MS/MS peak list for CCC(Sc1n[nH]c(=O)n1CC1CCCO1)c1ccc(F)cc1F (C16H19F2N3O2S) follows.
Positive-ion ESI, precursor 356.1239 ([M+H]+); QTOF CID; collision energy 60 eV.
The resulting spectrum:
127.0362 100
118.0078 23
67.0547 7
101.0208 3
85.0653 2
107.0300 2
Collision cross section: 175.8
